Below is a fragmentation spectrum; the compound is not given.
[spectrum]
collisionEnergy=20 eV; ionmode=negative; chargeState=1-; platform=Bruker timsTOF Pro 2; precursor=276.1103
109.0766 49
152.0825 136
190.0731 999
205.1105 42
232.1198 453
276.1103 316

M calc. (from [M-H]-): 276.1103 + 1.0073 = 277.1176 Da
My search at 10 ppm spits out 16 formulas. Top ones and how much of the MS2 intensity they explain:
C12H15N5O3 +0.3 ppm, 100%
C12H23NO2S2 +2.0 ppm, 89%
C11H19NO7 +5.1 ppm, 89%
C10H20N3O4P -5.7 ppm, 100%
C11H20ClN3O3 -6.3 ppm, 100%
Equal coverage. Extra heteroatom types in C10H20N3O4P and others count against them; C12H15N5O3 stands (+0.3 ppm, RDBE 8).
Can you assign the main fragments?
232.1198 C11H14N5O-, loss of carbon dioxide (CO2)
190.0731 C8H8N5O-, loss of C4H6O2
152.0825 C7H10N3O-, loss of C5H4N2O2
109.0766 C6H9N2-, loss of C6H5N3O3
Pretty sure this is CC(C)n1ccc(C(=O)Nc2cnn(CC(=O)O)c2)n1 - formula checks out as C12H15N5O3.
